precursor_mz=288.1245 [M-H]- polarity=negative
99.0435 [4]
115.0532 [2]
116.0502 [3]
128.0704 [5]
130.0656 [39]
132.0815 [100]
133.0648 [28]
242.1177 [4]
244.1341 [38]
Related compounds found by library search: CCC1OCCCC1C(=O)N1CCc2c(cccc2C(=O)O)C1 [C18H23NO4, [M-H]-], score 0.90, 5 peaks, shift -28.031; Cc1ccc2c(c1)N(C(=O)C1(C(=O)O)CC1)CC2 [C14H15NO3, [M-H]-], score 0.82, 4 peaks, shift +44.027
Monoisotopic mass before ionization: 289.1314
Which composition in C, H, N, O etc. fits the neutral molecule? C16H19NO4
Observed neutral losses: CO2 (carbon dioxide) to 244.1341
Give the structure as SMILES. O=C(O)c1cccc2c1CCN(C(=O)C1CCCOC1)C2
Assigned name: 2-(oxane-3-carbonyl)-1,2,3,4-tetrahydroisoquinoline-5-carboxylic acid
Instrument: Bruker timsTOF Pro 2
Which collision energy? 40 eV
CCS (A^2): 188.7
